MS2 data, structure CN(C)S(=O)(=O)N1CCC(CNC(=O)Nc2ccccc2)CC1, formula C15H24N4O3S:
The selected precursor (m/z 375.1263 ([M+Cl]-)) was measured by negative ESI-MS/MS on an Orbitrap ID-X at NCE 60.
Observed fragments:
92.0498 , 39
70.9957 , 20
44.9976 , 100
